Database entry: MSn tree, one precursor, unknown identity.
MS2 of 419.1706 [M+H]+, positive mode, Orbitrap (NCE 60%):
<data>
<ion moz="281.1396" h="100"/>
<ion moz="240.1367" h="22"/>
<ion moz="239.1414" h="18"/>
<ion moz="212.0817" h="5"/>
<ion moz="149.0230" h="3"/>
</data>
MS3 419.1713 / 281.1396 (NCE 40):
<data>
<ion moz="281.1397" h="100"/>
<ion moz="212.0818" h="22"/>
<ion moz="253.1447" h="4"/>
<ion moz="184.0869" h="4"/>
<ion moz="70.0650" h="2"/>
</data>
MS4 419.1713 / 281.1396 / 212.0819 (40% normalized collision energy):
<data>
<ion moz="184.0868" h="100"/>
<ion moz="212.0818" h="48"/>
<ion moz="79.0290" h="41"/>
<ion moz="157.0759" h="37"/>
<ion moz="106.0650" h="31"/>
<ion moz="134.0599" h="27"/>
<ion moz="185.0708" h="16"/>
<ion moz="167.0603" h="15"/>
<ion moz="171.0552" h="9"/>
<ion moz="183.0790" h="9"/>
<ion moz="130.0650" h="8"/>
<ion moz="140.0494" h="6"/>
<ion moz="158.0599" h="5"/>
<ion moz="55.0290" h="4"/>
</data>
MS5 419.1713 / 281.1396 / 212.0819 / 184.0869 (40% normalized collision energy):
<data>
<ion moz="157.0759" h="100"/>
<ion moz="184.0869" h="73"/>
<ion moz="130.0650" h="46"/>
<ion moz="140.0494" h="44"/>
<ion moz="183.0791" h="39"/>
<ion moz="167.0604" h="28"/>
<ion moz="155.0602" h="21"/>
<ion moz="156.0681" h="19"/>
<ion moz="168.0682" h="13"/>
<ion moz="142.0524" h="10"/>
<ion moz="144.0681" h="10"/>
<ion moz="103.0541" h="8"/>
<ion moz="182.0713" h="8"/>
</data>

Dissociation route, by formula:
C23H23N4O4+, minus C7H6O3 gives C16H17N4O+, minus C4H7N gives C12H10N3O+, minus CO gives C11H10N3+
1. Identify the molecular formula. C23H22N4O4
2. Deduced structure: O=C(COc1ccc2c(c1)OCO2)Nc1ccc(-c2ccc(N3CCCC3)nn2)cc1
